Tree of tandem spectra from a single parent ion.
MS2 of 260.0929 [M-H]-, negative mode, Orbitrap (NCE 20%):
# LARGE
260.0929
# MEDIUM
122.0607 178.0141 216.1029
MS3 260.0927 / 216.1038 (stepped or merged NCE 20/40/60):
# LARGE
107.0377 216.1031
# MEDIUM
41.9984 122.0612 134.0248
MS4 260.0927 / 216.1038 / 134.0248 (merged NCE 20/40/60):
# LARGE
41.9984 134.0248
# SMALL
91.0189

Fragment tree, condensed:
C14H14NO4-, minus CO2 gives C13H14NO2-, minus C6H10 gives C7H4NO2-
{"formula": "C14H15NO4", "name": "4-(cyclopent-3-ene-1-amido)-2-methoxybenzoic acid", "smiles": "COc1cc(NC(=O)C2CC=CC2)ccc1C(=O)O"}
